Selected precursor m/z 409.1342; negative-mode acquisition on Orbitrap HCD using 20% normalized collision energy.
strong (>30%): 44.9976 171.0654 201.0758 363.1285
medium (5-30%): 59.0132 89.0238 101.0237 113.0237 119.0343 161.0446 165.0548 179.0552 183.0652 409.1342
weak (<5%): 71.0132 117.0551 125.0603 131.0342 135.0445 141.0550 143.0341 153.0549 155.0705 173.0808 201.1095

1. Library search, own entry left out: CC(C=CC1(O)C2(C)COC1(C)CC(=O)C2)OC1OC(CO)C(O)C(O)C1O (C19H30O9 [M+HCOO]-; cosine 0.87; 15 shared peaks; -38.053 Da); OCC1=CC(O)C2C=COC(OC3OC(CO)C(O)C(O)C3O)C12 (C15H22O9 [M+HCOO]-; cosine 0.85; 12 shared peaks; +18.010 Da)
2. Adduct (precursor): [M+HCOO]-
3. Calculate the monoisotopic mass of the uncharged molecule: 364.1369
4. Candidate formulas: C15H24O10 (-2.6 ppm), C15H15F3N8 (-3.2 ppm), C10H21N8O5P (-3.4 ppm), C17H26F2O2S2 (+4.9 ppm); 51 CHNOPSFCl formulas within 5 ppm
5. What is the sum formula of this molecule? C15H24O10
6. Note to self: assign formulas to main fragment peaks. 363.1285 C15H23O10-, 201.0758 C9H13O5-, 44.9976 CHO2-
7. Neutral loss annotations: CH2O2 (formic acid from the adduct) to 363.1285
8. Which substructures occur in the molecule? alcohol, glycoside, epoxide
9. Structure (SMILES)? OCC1OC(OC2OCCC3C(O)C4OC4(CO)C23)C(O)C(O)C1O
10. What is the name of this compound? Dihydrocatalpol
